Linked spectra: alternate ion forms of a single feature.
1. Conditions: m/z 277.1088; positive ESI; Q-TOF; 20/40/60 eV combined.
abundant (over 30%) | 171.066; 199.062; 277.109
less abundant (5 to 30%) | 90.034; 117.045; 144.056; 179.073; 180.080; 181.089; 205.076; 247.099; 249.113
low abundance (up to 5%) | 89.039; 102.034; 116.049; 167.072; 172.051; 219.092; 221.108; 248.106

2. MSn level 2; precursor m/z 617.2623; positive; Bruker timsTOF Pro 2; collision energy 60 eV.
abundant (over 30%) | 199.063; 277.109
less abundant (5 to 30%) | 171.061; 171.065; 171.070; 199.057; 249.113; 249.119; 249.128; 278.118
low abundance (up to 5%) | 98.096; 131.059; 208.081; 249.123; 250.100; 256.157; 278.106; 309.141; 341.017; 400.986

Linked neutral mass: 308.1277 from 277.1088 as [M+H-CH3OH]+; 308.1275 from 617.2623 as [2M+H]+
Question: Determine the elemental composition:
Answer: C17H16N4O2
Question: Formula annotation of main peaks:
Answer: from the [M+H-CH3OH]+ precursor, 247.099 C15H11N4+; 199.062 C10H7N4O+; 179.073 C13H9N+; 171.066 C9H7N4+; 144.056 C8H6N3+
Question: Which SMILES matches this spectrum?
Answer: COC(C(=O)Nc1cccc(-c2nnc[nH]2)c1)c1ccccc1
